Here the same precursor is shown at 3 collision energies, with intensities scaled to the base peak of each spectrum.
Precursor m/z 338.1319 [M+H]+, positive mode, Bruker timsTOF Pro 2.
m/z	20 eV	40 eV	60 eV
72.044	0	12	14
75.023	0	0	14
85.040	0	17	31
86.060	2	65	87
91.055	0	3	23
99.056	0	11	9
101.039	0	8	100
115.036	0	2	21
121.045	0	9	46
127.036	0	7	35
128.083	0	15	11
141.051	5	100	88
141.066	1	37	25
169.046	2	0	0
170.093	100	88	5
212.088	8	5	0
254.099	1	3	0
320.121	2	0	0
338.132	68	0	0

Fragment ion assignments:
141.066 C6H9N2O2+, 141.051 C8H7F2+, 128.083 C5H10N3O+, 127.036 C7H5F2+, 115.036 C6H5F2+, 101.039 C8H5+, 99.056 C4H7N2O+, 91.055 C7H7+
Which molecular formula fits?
C16H17F2N3O3
Deduced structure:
Cc1nnc(C2CN(C(=O)CCc3cccc(F)c3F)CCO2)o1
What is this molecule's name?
3-(2,3-difluorophenyl)-1-[2-(5-methyl-1,3,4-oxadiazol-2-yl)morpholin-4-yl]propan-1-one
